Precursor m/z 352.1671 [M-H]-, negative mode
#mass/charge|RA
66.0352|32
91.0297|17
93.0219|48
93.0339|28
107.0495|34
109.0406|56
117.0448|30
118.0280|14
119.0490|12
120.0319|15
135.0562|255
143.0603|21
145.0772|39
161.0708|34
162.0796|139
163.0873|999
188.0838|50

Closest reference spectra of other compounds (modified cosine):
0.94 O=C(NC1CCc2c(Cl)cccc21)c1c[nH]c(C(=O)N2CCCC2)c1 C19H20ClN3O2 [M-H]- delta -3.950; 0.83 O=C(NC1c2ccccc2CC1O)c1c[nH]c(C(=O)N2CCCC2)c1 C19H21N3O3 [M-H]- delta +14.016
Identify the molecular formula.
C20H23N3O3
Major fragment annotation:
188.0838 C10H10N3O-; 163.0873 C9H11N2O-; 162.0796 C9H10N2O-; 161.0708 C9H9N2O-; 145.0772 C9H9N2-; 135.0562 C7H7N2O-; 109.0406 C5H5N2O-; 93.0219 C5H3NO-
Compound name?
5-(pyrrolidine-1-carbonyl)-N-(2,3,4,5-tetrahydro-1-benzoxepin-5-yl)-1H-pyrrole-3-carboxamide
Molecular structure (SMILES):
O=C(NC1CCCOc2ccccc21)c1c[nH]c(C(=O)N2CCCC2)c1
Which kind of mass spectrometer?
Bruker timsTOF Pro 2
Which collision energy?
60 eV
CCS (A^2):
200.2
